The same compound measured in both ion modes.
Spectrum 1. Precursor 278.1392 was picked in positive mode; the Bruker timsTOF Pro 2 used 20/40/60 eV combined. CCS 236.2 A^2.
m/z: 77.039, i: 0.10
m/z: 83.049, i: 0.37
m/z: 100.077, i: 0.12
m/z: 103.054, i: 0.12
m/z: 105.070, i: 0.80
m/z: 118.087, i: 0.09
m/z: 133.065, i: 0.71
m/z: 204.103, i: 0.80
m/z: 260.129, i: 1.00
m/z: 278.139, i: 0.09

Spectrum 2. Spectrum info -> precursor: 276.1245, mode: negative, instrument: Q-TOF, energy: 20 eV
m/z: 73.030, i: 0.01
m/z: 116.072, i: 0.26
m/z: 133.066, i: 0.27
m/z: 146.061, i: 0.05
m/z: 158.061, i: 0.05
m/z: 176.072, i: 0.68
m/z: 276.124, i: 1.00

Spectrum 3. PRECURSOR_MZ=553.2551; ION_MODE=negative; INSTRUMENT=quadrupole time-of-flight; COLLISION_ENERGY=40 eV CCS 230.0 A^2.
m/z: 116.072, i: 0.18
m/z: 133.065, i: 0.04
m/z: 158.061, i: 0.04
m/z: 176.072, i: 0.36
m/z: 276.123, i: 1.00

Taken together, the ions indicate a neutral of 277.1319 from 278.1392 as [M+H]+; 277.1318 from 276.1245 as [M-H]-; 277.1312 from 553.2551 as [2M-H]-.
formula: C15H19NO4
fragments: from the [2M-H]- precursor, 276.123 C15H18NO4-; 176.072 C10H10NO2-; 158.061 C10H8NO-; 133.065 C9H9O-; 116.072 C5H10NO2-
smiles: CC(NC(=O)C1COc2ccccc2C1)C(C)C(=O)O
